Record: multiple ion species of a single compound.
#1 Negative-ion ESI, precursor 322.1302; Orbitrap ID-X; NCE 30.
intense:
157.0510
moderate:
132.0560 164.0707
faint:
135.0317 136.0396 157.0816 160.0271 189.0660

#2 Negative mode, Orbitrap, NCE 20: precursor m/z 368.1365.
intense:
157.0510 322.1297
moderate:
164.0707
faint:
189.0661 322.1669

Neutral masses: 323.1375 from 322.1302 as [M-H]-; 323.1383 from 368.1365 as [M+HCOO]-.
- Chemical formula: C17H17N5O2
- Please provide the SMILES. CCOc1cc(C2N=C(N)Nc3nc4ccccc4n32)ccc1O
- Name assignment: 4-(2-amino-1,4-dihydro[1,3,5]triazino[1,2-a]benzimidazol-4-yl)-2-ethoxyphenol
